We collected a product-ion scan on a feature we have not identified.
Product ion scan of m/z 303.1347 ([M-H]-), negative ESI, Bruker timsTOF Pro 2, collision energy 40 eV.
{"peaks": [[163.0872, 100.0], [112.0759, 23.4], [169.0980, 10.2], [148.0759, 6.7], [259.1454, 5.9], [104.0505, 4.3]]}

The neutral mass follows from [M-H]- as 303.1347 + 1.0073 = 304.1420 Da.
Neutral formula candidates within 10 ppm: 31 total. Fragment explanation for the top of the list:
C16H20N2O4 -1.1 ppm, 100%
C11H21ClN6O2 +1.7 ppm, 100%
C10H21N6O3P +2.3 ppm, 100%
C9H20N8O2S -3.3 ppm, 100%
C9H17FN8O3 +4.0 ppm, 100%
Tied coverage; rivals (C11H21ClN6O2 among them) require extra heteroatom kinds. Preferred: C16H20N2O4, -1.1 ppm, RDBE 8.
Interpreting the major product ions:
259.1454 C15H19N2O2-, loss of carbon dioxide (CO2)
169.0980 C8H13N2O2-, loss of C8H6O2
163.0872 C9H11N2O-, loss of C7H8O3
148.0759 C9H10NO-, loss of C7H9NO3
112.0759 C6H10NO-, loss of C10H9NO3
104.0505 C7H6N-, loss of C9H13NO4
We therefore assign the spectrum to O=C(CN1CCCCCC1=O)NCc1cccc(C(=O)O)c1, a compound of formula C16H20N2O4.
